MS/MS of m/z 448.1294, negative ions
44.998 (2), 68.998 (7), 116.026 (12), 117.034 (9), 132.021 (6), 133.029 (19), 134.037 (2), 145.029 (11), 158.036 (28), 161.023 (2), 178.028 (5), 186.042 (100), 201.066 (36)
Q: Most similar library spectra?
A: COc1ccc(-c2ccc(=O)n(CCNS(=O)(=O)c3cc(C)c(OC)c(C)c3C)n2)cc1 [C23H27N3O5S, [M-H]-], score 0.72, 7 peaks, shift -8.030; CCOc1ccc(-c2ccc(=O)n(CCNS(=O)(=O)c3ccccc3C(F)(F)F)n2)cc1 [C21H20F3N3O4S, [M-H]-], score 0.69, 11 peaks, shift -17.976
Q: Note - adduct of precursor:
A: [M-H]-
Q: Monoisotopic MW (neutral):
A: 449.1363
Q: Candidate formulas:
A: C22H19F4N3O3 (+0.9 ppm), C21H24ClN3O6 (+2.9 ppm), C16H21F6N3O5 (-4.1 ppm); 123 CHNOPSFCl formulas within 5 ppm
Q: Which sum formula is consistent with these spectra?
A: C22H19F4N3O3
Q: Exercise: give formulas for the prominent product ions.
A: 178.028 C7H4F4N-; 158.036 C8H4N3O-
Q: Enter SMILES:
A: COc1ccc(-c2ccc(=O)n(CCCC(=O)Nc3ccc(F)c(C(F)(F)F)c3)n2)cc1
Q: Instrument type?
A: Orbitrap ID-X
Q: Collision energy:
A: NCE 60%
